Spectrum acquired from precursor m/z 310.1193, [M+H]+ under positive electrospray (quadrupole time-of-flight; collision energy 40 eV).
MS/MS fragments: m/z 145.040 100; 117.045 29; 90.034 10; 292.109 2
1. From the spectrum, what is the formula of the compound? C17H15N3O3
2. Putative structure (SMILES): c1cc(C(=O)Nc2ccc(CCC(=O)O)cc2)c2[nH]ncc2c1
